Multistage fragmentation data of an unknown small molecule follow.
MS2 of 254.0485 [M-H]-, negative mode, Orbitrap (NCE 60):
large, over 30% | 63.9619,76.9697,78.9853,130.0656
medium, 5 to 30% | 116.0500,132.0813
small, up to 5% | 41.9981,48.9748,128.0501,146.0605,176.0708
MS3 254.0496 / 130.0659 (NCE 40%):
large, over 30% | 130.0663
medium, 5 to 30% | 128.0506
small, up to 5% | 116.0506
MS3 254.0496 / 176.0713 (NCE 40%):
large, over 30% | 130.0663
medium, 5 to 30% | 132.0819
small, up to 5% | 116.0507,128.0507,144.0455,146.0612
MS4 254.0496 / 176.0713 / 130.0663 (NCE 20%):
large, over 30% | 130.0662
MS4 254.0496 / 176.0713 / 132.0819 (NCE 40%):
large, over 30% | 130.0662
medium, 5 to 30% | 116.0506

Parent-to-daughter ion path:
C11H12NO4S-, minus C2H4O4S gives C9H8N-
C11H12NO4S-, minus CH2O2S gives C10H10NO2-, minus CH2O2 gives C9H8N-
C11H12NO4S-, minus CH2O2S gives C10H10NO2-, minus CO2 gives C9H10N-
- Which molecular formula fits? C11H13NO4S
- Which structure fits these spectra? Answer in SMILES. CS(=O)(=O)N1CC(CC(=O)O)c2ccccc21
